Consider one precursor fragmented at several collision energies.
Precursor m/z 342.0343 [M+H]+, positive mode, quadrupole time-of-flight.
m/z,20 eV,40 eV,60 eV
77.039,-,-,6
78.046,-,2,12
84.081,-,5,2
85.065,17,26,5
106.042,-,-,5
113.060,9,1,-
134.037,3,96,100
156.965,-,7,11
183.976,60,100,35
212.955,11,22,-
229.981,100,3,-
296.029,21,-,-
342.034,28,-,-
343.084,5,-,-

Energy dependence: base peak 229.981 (C8H9BrNO2+) at low CE -> 134.037 (C8H6O2+) at high CE.
Question: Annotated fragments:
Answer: 296.029 C13H15BrNO2+, 229.981 C8H9BrNO2+, 212.955 C8H6BrO2+, 183.976 C7H7BrN+, 156.965 C6H6Br+, 134.037 C8H6O2+, 85.065 C5H9O+, 78.046 C6H6+
Question: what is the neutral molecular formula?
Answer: C14H16BrNO4
Question: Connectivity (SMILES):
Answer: O=C(NC(C(=O)O)c1ccccc1Br)C1CCOCC1
